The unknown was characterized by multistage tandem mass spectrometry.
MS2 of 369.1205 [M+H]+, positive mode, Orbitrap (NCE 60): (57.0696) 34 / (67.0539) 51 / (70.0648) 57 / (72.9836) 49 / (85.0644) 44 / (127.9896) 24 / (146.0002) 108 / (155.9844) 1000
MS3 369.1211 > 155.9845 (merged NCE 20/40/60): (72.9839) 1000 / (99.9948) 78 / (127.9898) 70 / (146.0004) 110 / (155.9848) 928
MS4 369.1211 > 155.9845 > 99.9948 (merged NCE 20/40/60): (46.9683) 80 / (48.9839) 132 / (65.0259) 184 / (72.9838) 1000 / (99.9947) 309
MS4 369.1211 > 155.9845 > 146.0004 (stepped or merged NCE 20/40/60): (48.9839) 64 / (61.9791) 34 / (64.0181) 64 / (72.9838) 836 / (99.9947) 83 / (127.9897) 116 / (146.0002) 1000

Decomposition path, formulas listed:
C17H22ClN2O5+ -(C11H19NO3)-> C6H3ClNO2+ -(C2O2)-> C4H3ClN+
Q: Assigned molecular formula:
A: C17H21ClN2O5
Q: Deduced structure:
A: C(=O)(OC)C1CCCN1C(=O)c1cnc(OC2CCOCC2)c(Cl)c1
